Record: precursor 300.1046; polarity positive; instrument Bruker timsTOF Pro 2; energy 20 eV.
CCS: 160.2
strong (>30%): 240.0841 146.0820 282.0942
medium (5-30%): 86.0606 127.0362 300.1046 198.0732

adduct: [M+H]+
formula: C14H15F2NO4
fragments: 282.0942 C14H14F2NO3+; 240.0841 C12H12F2NO2+; 198.0732 C10H10F2NO+; 146.0820 C6H12NO3+; 127.0362 C7H5F2+; 86.0606 C4H8NO+
smiles: C(=O)(Cc1cccc(F)c1F)N1CCOCC1CC(=O)O
name: 2-{4-[2-(2,3-difluorophenyl)acetyl]morpholin-3-yl}acetic acid
